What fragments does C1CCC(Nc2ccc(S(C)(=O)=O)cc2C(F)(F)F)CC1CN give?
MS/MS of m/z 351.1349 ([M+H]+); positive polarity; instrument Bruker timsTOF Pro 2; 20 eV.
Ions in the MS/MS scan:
95.086 47 [C7H11+]; 112.113 100 [C7H14N+]; 291.117 82 [C15H19N2O2S+]; 293.115 6; 311.123 25 [C15H20FN2O2S+]; 334.109 39 [C15H19F3NO2S+]; 351.135 7 [C15H22F3N2O2S+]
